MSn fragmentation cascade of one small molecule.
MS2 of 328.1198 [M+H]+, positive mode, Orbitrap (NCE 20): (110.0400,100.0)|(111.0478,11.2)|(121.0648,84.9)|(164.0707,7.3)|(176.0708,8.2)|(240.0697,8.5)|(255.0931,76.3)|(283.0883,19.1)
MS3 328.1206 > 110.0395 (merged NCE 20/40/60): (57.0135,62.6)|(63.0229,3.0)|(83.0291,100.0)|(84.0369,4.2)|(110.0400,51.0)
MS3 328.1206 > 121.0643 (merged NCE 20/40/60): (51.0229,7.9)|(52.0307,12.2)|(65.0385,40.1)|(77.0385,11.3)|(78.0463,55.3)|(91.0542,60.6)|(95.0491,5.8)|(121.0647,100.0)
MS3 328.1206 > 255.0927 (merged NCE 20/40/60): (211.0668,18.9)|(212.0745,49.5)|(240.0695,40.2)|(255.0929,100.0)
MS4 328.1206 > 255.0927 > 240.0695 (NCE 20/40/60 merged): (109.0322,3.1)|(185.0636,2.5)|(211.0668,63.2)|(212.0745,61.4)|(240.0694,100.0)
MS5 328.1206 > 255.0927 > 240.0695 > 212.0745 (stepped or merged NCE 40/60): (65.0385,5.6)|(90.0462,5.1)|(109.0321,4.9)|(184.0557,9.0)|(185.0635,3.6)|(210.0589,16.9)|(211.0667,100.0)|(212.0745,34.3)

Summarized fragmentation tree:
C16H15FN5O2+ -(C8H6FN5O)-> C8H9O+
FORMULA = C16H14FN5O2
SMILES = c1c(CNC(=O)c2nnn(-c3ccc(F)cc3)n2)cccc1OC
